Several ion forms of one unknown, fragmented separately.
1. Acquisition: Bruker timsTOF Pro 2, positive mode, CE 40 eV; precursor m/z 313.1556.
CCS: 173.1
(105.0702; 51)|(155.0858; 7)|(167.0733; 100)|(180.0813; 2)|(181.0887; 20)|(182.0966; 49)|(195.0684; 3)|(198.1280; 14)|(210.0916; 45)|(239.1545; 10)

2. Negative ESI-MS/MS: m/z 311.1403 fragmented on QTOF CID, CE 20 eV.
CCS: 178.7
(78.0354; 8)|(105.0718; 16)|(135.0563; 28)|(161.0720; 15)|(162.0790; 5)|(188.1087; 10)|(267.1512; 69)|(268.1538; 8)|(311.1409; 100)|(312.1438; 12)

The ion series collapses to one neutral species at 312.1483 from 313.1556 as [M+H]+, 312.1476 from 311.1403 as [M-H]-.
Formula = C18H20N2O3
Fragments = from the [M-H]- precursor, 267.1512 C17H19N2O-; 188.1087 C12H14NO-; 161.0720 C9H9N2O-; 135.0563 C7H7N2O-; 105.0718 C8H9-
Smiles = Cc1ccccc1CC(C)N(C)C(=O)c1ccnc(C(=O)O)c1
